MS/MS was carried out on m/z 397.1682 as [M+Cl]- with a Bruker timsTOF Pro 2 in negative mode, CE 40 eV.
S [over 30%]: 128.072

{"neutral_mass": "362.1994", "formula": "C23H26N2O2", "precursor_ion": "C23H26ClN2O2-", "groups": "amide, primary amine, benzene ring", "smiles": "NC1(C(=O)NCC2CC3c4ccccc4C2c2ccccc23)CCOCC1"}
